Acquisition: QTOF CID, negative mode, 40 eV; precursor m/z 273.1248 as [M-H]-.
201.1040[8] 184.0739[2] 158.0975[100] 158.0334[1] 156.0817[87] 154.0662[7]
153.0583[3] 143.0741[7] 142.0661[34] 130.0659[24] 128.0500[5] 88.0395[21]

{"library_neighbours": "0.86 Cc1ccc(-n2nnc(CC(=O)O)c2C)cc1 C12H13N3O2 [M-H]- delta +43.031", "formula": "C15H18N2O3", "fragments": "158.0975 C11H12N-; 156.0817 C11H10N-; 142.0661 C10H8N-", "smiles": "Cn1cc(CCC(=O)NCCC(=O)O)c2ccccc21"}
